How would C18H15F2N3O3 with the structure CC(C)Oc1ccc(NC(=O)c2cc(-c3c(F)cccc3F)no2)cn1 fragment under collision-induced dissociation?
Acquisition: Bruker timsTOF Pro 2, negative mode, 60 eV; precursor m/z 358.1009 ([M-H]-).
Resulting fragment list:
tall at m/z 132.033.
medium at m/z 65.999 93.015 113.020 118.009 119.025 135.019.
short at m/z 91.030 103.030 104.038 105.040 131.023 138.015.
Ion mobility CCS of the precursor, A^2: 192.6
